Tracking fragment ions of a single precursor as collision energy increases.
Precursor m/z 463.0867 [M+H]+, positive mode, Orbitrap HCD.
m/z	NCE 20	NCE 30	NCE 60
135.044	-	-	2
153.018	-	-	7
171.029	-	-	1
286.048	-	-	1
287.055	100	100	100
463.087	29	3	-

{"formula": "C21H18O12", "class": "Flavonoids / Flavonoid glycosides", "smiles": "O=C(O)C1OC(Oc2cc(-c3cc(=O)c4c(O)cc(O)cc4o3)ccc2O)C(O)C(O)C1O", "name": "Luteolin 3'-o-glucuronide", "reported_from": "Salvia officinalis, Salvia rosmarinus, Melissa officinalis, Marchantia berteroana"}
